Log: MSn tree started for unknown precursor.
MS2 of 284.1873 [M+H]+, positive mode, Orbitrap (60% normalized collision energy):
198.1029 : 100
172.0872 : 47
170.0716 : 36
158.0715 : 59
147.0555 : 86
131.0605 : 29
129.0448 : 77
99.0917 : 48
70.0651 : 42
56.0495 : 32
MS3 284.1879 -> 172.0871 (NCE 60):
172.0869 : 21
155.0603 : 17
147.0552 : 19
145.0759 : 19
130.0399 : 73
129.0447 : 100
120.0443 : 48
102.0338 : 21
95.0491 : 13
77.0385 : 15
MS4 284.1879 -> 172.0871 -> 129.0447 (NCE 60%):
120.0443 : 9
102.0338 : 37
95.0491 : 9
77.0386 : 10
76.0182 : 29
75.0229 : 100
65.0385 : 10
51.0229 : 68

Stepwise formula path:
C16H22N5+ -(C6H12N2)-> C10H10N3+ -(C2H5N)-> C8H5N2+
Anyone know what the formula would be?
C16H21N5
Please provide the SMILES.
c1cccc2nc(N3CCC(N4CCNCC4)C3)cnc12
